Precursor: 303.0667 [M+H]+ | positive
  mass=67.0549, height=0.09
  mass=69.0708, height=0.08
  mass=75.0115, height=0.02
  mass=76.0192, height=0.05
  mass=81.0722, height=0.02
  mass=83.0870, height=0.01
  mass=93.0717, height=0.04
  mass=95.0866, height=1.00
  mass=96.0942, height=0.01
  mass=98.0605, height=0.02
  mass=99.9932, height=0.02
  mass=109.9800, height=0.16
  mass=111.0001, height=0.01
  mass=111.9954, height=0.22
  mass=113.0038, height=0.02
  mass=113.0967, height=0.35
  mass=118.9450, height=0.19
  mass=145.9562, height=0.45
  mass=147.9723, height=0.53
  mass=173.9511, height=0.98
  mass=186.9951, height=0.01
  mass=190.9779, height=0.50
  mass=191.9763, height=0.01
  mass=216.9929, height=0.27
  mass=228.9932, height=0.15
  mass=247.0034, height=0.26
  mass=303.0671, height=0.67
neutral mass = 302.0589
candidate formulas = C9H17ClFN2O4P (-1.4 ppm), C13H16Cl2N2O2 (+1.8 ppm), C17H12F2OS (+5.7 ppm), C6H13Cl2FN8O (+6.9 ppm), C13H11N4O3P (+8.4 ppm); 66 CHNOPSFCl formulas within 10 ppm
formula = C13H16Cl2N2O2
smiles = CC1(C)CC(NC(=O)c2c(Cl)cncc2Cl)CCO1
name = 3,5-dichloro-N-(2,2-dimethyloxan-4-yl)pyridine-4-carboxamide
instrument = Bruker timsTOF Pro 2
collision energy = 20/40/60 eV combined
ccs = 161.5
